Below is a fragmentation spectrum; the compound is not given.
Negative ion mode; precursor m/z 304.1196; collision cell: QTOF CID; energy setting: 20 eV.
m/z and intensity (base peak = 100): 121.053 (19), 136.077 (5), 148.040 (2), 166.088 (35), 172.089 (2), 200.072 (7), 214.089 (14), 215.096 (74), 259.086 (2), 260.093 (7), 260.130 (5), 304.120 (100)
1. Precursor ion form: [M-H]-
2. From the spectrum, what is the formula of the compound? C16H19NO5
3. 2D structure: C1C2(C(=O)O)CC1(C(=O)Nc1ccc(OCCO)c(C)c1)C2
